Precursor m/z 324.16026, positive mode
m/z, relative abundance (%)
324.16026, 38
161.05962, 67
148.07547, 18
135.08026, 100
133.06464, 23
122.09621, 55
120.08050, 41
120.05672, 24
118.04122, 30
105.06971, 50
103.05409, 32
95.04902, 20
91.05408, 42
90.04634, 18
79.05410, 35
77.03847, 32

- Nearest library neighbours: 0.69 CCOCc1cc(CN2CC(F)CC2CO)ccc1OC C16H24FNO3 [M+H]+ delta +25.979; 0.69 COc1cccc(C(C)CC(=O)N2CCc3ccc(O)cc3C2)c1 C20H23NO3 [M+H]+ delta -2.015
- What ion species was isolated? [M+H]+
- What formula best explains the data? C20H21NO3
- Which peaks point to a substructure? 91.05408 = benzyl/tropylium; 77.03847 = phenyl
- Structure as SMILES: C1C(=O)N(c2ccc(C)cc2C)C(=O)CC1c1ccc(OC)cc1
- Which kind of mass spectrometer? Orbitrap ID-X, MSn scans merged into one pseudo-MS2
- Collision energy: NCE 20/30/40/60 merged
